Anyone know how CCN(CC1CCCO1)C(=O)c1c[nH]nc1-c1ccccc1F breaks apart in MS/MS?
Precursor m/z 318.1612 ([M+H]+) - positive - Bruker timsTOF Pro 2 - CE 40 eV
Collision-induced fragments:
| m/z | rel. int. | ion |
|---|---|---|
| 85.0655 | 3 | C5H9O+ |
| 130.1232 | 29 | C7H16NO+ |
| 133.0453 | 3 |  |
| 134.0402 | 4 |  |
| 162.0363 | 8 |  |
| 189.0466 | 100 | C10H6FN2O+ |
CCS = 269.8
